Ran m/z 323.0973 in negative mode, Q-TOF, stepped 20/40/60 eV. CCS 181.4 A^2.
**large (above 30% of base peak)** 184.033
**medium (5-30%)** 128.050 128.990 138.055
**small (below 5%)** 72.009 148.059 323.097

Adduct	[M-H]-
Formula	C16H18ClFN2O2
Smiles	O=C(NC1C=CC(CO)C1)NC1CC1c1ccc(Cl)c(F)c1
